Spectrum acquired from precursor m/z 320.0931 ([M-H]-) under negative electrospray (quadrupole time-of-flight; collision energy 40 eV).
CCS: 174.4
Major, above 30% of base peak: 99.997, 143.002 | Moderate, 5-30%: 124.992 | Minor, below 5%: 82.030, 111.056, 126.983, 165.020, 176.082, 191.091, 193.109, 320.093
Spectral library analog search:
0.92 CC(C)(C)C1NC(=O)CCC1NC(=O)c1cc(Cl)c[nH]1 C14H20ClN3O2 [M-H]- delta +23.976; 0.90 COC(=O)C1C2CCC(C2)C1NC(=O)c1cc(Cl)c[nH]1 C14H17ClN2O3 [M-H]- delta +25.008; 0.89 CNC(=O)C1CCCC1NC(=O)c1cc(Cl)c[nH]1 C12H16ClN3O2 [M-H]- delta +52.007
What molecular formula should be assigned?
C14H16ClN5O2
How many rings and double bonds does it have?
9
Translate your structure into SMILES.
Cn1cncc1C1NC(=O)CCC1NC(=O)c1cc(Cl)c[nH]1
Compound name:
4-chloro-N-[(2R,3R)-2-(1-methyl-1H-imidazol-5-yl)-6-oxopiperidin-3-yl]-1H-pyrrole-2-carboxamide
